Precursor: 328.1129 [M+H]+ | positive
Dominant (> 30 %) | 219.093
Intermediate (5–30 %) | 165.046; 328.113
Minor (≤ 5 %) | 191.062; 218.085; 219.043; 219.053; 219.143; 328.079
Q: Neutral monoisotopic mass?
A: 327.1053
Q: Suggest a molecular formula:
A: C14H18FN3O3S
Q: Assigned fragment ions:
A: 219.093 C12H12FN2O+; 165.046 C8H6FN2O+
Q: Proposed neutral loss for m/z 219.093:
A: C2H7NO2S
Q: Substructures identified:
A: sulfonamide, benzene ring, piperidine, aryl fluoride
Q: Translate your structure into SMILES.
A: CN(C1CCN(c2nc3ccc(F)cc3o2)CC1)S(C)(=O)=O
Q: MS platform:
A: Orbitrap ID-X
Q: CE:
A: NCE 30%
